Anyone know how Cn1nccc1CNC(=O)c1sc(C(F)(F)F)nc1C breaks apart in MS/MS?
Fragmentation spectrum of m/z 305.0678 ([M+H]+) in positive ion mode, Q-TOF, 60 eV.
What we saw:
(70.9958 6), (83.0610 4),
(95.0609 100), (165.9940 15),
(193.9893 38)
